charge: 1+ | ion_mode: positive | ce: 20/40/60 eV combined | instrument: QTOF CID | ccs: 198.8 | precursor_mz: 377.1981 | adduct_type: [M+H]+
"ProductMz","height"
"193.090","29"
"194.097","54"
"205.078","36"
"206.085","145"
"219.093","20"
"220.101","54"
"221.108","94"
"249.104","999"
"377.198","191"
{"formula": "C22H24N4O2", "smiles": "Cc1ccc(C)c(-n2cnc3cc(C(=O)N4CCNC(=O)CC4C)ccc32)c1"}
